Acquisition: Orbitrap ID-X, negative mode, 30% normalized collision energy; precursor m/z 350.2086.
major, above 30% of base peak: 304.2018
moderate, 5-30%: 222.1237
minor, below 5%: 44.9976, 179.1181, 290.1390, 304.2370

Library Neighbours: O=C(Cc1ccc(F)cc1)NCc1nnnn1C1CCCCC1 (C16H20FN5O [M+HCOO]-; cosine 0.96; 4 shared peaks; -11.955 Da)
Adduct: [M+HCOO]-
Neutral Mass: 305.2103
Formula: C17H27N3O2
Fragments: 304.2018 C17H26N3O2-, 222.1237 C11H16N3O2-
